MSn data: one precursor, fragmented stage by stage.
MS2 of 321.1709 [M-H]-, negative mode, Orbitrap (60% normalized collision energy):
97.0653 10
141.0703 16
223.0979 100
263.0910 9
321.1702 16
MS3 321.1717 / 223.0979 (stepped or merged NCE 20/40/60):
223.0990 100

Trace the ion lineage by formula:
C19H21N4O-, minus C6H10O gives C13H11N4-
1. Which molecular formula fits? C19H22N4O
2. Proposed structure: c1ccnc2nc(-c3cccc(NC(=O)CC(C)(C)C)c3)c(C)n12
